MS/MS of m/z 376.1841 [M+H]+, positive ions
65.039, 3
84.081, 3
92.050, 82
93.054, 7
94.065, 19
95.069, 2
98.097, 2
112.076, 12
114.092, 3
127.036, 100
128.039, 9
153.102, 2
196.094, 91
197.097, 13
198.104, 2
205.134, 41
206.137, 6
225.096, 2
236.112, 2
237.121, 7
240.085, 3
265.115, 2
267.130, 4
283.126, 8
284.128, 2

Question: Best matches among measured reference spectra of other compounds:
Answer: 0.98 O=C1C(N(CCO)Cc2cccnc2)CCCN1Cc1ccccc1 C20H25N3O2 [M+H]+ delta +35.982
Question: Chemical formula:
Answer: C20H23F2N3O2
Question: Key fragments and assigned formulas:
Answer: 205.134 C12H17N2O+, 196.094 C11H12F2N+, 127.036 C7H5F2+, 94.065 C6H8N+, 92.050 C6H6N+
Question: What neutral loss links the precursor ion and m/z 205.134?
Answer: C8H7F2NO
Question: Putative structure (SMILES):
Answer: O=C1C(N(CCO)Cc2cccnc2)CCCN1Cc1ccc(F)cc1F
Question: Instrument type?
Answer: Bruker timsTOF Pro 2
Question: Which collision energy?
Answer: 40 eV
Question: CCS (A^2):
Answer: 186.8
